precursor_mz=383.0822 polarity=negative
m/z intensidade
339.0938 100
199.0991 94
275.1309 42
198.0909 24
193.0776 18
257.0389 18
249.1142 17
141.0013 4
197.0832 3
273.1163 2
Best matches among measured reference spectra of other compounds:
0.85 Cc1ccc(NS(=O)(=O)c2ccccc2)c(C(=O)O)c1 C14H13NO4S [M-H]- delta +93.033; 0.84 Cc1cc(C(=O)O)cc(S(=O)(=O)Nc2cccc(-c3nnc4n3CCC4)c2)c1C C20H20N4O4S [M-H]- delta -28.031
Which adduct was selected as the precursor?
[M-H]-
Neutral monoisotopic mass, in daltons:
384.0892
Which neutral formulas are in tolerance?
C18H16N4O4S (+0.7 ppm), C14H23F2N2O2PS2 (-3.1 ppm), C15H17ClF4N2O3 (+8.1 ppm); 179 CHNOPSFCl formulas within 10 ppm
Assigned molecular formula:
C18H16N4O4S
What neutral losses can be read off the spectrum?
CO2 (carbon dioxide) to 339.0938
Candidate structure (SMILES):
O=C(O)c1cccc(S(=O)(=O)Nc2cccc(-c3nnc4n3CCC4)c2)c1
MS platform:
Bruker timsTOF Pro 2
Collision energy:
40 eV
Collision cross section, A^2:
182.1
